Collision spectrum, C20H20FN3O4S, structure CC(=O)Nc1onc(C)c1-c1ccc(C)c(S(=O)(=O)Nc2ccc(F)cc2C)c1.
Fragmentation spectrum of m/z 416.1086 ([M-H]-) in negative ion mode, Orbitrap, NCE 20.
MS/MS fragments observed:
big peaks [30-100%]: 416.1090, 374.0982
mid-size peaks [5-30%]: 375.0826, 331.0925, 347.0875
small peaks [0-5%]: 228.0906, 187.0640, 251.0258
